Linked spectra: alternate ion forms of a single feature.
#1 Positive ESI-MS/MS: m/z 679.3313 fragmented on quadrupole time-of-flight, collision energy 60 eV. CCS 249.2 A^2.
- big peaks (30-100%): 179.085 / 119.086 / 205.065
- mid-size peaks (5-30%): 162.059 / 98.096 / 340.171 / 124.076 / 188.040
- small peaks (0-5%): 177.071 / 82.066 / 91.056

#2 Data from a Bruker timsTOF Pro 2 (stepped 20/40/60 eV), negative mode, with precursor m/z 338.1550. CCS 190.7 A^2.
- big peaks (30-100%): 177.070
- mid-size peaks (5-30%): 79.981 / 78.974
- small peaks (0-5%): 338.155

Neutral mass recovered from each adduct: 339.1620 from 679.3313 as [2M+H]+; 339.1623 from 338.1550 as [M-H]-.
Question: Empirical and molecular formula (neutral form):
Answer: C16H25N3O3S
Question: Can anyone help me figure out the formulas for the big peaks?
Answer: from the [M-H]- precursor, 177.070 C6H13N2O2S-, 79.981 H2NO2S-, 78.974 HNO2S-
Question: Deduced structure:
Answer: O=S(N)(=O)CC1CCN(C(=O)NCc2ccccc2CC)CC1
Question: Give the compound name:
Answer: N-[(2-ethylphenyl)methyl]-4-(sulfamoylmethyl)piperidine-1-carboxamide
